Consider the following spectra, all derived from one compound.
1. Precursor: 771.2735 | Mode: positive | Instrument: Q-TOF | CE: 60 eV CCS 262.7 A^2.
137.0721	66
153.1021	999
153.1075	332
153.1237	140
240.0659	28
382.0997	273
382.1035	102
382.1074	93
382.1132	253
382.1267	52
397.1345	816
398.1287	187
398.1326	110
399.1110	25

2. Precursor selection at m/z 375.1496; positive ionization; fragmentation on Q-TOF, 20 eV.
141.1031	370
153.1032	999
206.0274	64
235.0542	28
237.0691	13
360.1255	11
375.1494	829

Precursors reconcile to 374.1421 from 771.2735 as [2M+Na]+; 374.1423 from 375.1496 as [M+H]+.
Q: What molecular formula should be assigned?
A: C18H22N4O3S
Q: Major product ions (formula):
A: from the [2M+Na]+ precursor, 153.1021 C8H13N2O+, 137.0721 C7H9N2O+
Q: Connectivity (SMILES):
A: CCc1nn(C)c(OC)c1CNC(=O)c1sc(-c2ccc(C)o2)nc1C
